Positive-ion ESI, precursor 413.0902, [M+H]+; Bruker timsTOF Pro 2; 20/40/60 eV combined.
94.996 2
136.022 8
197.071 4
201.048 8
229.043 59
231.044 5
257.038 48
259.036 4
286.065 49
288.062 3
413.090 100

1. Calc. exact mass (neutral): 412.0817
2. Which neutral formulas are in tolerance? C17H24ClF2O3PS (-2.7 ppm), C17H15F3N4O3S (+3.0 ppm), C14H20O14 (-5.8 ppm); 257 CHNOPSFCl formulas within 10 ppm
3. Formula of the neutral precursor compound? C17H15F3N4O3S
4. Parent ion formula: C17H16F3N4O3S+
5. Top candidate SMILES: Cc1nc(-c2ccco2)nc2sc(C(=O)NCC(=O)NCC(F)(F)F)c(C)c12
6. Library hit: 2-{[2-(furan-2-yl)-4,5-dimethylthieno[2,3-d]pyrimidin-6-yl]formamido}-N-(2,2,2-trifluoroethyl)acetamide
